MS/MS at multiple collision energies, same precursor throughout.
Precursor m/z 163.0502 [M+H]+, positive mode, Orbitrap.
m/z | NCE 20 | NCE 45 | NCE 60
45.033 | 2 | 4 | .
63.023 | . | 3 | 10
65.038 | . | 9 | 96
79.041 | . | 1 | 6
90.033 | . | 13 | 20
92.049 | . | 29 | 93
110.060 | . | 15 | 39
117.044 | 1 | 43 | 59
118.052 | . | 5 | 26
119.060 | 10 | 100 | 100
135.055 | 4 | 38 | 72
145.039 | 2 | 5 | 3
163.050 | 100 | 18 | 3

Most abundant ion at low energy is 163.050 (C8H7N2O2+); at high energy it is 119.060 (C7H7N2+).
fragments: 135.055 C7H7N2O+; 119.060 C7H7N2+; 118.052 C7H6N2+; 117.044 C7H5N2+
formula: C8H6N2O2
smiles: c1nc2[nH]ccc2cc1C(=O)O
